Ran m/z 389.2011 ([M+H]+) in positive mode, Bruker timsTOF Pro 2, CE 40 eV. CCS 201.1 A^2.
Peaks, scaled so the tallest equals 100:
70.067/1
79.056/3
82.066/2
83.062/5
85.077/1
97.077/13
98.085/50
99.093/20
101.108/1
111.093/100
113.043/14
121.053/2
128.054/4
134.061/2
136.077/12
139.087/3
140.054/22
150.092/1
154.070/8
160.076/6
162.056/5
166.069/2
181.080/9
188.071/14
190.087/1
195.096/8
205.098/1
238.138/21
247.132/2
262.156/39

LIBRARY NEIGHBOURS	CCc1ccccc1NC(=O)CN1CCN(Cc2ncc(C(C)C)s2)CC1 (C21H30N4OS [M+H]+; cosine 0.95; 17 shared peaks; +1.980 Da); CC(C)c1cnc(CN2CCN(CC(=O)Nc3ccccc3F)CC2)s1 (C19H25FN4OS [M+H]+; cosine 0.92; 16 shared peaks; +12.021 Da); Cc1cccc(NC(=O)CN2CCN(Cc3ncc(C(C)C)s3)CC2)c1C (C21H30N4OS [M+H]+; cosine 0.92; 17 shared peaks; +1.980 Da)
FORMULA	C20H28N4O2S
SMILES	COc1ccccc1NC(=O)CN1CCN(Cc2ncc(C(C)C)s2)CC1
